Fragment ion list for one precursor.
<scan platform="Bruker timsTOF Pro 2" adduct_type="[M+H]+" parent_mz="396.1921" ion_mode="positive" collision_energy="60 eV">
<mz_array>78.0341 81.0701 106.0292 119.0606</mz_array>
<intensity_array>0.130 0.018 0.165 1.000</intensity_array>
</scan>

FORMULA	C22H25N3O4
SMILES	CN(C(=O)c1ccncc1)c1ccc(CNC(=O)C2CCC(C(=O)O)CC2)cc1
